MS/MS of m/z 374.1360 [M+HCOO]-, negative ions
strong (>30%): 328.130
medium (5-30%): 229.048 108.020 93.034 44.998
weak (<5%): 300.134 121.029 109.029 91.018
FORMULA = C17H19N3O4
PRECURSOR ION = C18H20N3O6-
FRAGMENTS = 328.130 C17H18N3O4-; 108.020 C4H2N3O-; 44.998 CHO2-
NEUTRAL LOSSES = CH2O2 (formic acid from the adduct) to 328.130
GROUPS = amide, benzene ring, pyrazole
SMILES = O=C(Nc1cnn(CC2CCOCC2)c1)c1ccc2c(c1)OCO2
INSTRUMENT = Orbitrap ID-X
COLLISION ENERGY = NCE 15/20/60 merged
